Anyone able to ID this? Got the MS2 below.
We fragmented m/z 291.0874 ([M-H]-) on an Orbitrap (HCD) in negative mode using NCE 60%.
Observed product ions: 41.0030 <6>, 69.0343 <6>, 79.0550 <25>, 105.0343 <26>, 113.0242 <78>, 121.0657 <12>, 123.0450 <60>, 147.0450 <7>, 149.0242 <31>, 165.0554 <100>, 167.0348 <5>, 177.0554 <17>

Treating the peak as [M-H]- leaves a neutral of 291.0874 + 1.0073 = 292.0947 Da.
5 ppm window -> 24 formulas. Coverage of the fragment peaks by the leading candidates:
C15H16O6 0.0 ppm, 100%
C13H18F2O3S +0.7 ppm, 100%
C9H17N4O5P +3.5 ppm, 100%
Result: C15H16O6 (0.0 ppm, RDBE 8). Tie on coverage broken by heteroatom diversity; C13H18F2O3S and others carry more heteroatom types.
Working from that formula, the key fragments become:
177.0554 C10H9O3-, loss of C5H6O3
165.0554 C9H9O3-, loss of C6H6O3
149.0242 C8H5O3-, loss of C7H10O3
147.0450 C9H7O2-, loss of C6H8O4
123.0450 C7H7O2-, loss of C8H8O4
121.0657 C8H9O-, loss of C7H6O5
113.0242 C5H5O3-, loss of C10H10O3
105.0343 C7H5O-, loss of C8H10O5
79.0550 C6H7-, loss of C9H8O6
Spectrum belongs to Peniphenone D (C15H16O6); structure given as CC(=O)c1cc(C)c(O)c(CC2=C(O)C(C)OC2=O)c1O.
Natural-product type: Polyketides / Phloroglucinols
Known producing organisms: Penicillium dipodomyicola
